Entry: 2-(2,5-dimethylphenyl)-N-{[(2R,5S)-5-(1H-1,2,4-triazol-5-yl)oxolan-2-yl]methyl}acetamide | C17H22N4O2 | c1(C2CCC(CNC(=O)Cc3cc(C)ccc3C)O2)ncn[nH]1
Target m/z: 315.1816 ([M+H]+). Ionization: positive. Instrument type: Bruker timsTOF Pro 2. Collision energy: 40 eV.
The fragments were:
91.055 5%; 96.057 6%; 98.036 14%; 108.057 19%; 110.072 6%; 119.087 100%; 122.072 6%; 124.088 9%; 134.072 57%; 151.099 13%; 152.083 65%; 169.109 26%
